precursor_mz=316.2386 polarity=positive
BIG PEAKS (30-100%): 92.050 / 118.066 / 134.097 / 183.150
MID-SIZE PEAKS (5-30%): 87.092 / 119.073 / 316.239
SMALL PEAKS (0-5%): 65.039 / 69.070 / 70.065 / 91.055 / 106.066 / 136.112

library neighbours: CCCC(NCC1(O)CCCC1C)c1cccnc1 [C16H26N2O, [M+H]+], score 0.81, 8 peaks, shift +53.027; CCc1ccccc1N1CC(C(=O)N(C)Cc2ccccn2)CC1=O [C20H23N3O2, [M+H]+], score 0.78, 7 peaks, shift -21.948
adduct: [M+H]+
formula: C19H29N3O
precursor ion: C19H30N3O+
fragments: 183.150 C10H19N2O+, 134.097 C9H12N+, 119.073 C8H9N+, 118.066 C8H8N+, 92.050 C6H6N+
smiles: CCCC(NC1CCN(C(=O)C2CCCC2)C1)c1cccnc1
instrument: Bruker timsTOF Pro 2
collision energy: stepped 20/40/60 eV
ccs: 179.4
